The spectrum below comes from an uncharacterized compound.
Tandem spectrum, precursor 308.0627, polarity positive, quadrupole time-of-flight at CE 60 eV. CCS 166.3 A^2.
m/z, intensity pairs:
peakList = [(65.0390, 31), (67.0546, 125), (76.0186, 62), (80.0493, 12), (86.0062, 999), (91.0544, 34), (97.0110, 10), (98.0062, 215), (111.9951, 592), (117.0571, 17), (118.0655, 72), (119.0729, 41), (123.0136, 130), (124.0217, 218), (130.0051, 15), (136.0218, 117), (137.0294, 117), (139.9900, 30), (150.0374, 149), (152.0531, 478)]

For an [M+H]+ ion, the uncharged species has mass 308.0627 - 1.0073 = 307.0554 Da.
10 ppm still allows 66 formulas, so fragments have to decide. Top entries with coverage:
C10H15FN3O3PS -0.5 ppm, 100%
C11H15ClFN3O2S -1.1 ppm, 100%
C14H14ClN3OS +2.6 ppm, 100%
C13H14N3O2PS +3.2 ppm, 100%
C13H19Cl2NOS -3.3 ppm, 100%
C14H14ClN3OS or C13H14N3O2PS? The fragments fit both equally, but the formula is C14H14ClN3OS (+2.6 ppm, RDBE 9).
Explained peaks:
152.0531 C8H10NS+, loss of C6H5ClN2O
150.0374 C8H8NS+, loss of C6H7ClN2O
137.0294 C7H7NS+, loss of C7H8ClN2O
124.0217 C6H6NS+, loss of C8H9ClN2O
123.0136 C6H5NS+, loss of C8H10ClN2O
111.9951 C5H3ClN+, loss of C9H12N2OS
98.0062 C4H4NS+, loss of C10H11ClN2O
86.0062 C3H4NS+, loss of C11H11ClN2O
67.0546 C5H7+, loss of C9H8ClN3OS
Hit: 3-chloro-N-[1-(1,3-thiazol-2-yl)cyclopentyl]pyridine-2-carboxamide, C14H14ClN3OS, O=C(NC1(c2nccs2)CCCC1)c1ncccc1Cl
